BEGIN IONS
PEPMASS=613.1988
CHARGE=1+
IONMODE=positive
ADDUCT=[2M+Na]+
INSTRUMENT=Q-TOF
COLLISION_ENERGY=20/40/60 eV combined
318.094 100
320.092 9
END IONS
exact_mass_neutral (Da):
295.1042
Which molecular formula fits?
C15H18FNO2S
